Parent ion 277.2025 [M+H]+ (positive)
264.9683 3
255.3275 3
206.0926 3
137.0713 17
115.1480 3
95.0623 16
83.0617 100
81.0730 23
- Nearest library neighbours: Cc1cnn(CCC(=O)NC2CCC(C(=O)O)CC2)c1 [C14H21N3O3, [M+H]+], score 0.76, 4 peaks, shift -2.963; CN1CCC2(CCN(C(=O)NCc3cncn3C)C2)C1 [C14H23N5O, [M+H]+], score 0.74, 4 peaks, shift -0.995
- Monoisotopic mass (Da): 276.1950
- Proposed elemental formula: C15H24N4O
- Give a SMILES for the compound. C1CCCCC1C1CC1NC(=O)NCc1c[nH]nc1C
- MS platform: Bruker timsTOF Pro 2
- Which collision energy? 40 eV
- CCS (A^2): 166.0
